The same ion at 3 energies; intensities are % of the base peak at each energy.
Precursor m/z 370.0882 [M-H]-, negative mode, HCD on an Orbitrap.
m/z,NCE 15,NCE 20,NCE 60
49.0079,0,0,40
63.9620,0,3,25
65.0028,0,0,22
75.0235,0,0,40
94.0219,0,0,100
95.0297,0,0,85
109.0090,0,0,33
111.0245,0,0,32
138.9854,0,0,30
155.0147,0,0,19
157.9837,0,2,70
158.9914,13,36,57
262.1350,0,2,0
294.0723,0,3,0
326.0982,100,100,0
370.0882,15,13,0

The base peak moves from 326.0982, C14H17FN3O3S-, at the lowest energy to 94.0219, C6H3F-, at the highest.
From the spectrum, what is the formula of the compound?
C15H18FN3O5S
Molecular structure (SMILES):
c1(F)cc(S(=O)(=O)Nc2c(C)nn(CCOC)c2C)ccc1C(=O)O
